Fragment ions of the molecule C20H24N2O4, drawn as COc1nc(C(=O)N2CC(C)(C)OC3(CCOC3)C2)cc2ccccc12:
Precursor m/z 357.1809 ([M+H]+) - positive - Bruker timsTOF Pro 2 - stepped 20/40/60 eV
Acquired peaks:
Intense (30-100%): 143.038 [C9H5NO+],158.061 [C10H8NO+],357.182 [C20H25N2O4+]. Moderate (5-30%): 83.050 [C5H7O+],115.043 [C8H5N+],154.123 [C9H16NO+],186.056 [C11H8NO2+],339.171 [C20H23N2O3+].
Ion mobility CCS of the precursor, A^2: 182.9
